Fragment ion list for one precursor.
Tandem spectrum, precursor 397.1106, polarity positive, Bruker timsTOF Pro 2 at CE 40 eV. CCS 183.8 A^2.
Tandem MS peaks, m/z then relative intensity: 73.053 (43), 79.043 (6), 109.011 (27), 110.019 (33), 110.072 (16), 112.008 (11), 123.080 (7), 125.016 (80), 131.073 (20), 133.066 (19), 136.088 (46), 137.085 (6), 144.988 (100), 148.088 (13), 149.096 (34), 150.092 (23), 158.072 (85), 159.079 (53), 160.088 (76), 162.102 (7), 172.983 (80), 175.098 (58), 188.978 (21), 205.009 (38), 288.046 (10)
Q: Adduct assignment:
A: [M+H]+
Q: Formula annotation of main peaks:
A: 175.098 C9H11N4+, 172.983 C7H6ClOS+, 160.088 C9H10N3+, 158.072 C9H8N3+, 144.988 C6H6ClS+, 136.088 C7H10N3+, 125.016 C7H6Cl+, 110.019 C6H6S+
Q: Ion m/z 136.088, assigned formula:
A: C7H10N3+
Q: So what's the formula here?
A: C17H21ClN4O3S
Q: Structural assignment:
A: COC1CC(c2nc(C3CC3)n[nH]2)N(S(=O)(=O)c2c(C)cccc2Cl)C1
